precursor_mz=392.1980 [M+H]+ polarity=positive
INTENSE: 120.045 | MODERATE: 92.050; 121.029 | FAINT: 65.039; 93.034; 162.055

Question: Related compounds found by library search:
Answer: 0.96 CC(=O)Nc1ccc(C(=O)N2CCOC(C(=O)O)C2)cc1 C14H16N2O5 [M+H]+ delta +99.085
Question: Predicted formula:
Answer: C23H25N3O3
Question: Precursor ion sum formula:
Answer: C23H26N3O3+
Question: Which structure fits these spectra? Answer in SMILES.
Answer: COc1ccc2[nH]cc(C3CCN(C(=O)c4ccc(NC(C)=O)cc4)CC3)c2c1
Question: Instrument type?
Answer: Bruker timsTOF Pro 2
Question: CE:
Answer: 60 eV
Question: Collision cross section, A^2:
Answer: 206.7
